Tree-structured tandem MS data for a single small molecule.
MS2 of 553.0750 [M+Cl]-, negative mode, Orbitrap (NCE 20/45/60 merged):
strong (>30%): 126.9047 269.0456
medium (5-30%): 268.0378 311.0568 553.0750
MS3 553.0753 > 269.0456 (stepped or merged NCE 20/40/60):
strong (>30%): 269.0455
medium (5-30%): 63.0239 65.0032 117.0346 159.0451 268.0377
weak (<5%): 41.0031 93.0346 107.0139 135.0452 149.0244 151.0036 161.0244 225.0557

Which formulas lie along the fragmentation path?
C24H22ClO13- -(C9H13ClO8)-> C15H9O5-
Write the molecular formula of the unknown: C24H22O13
Class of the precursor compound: Phenylpropanoids and polyketides > Flavonoids
Which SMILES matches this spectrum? O=C(O)CC(=O)OCC1OC(Oc2cc(O)c3c(=O)cc(-c4ccc(O)cc4)oc3c2)C(O)C(O)C1O
Name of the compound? 6''-Malonylcosmosiin
Biological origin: Chrysanthemum x morifolium
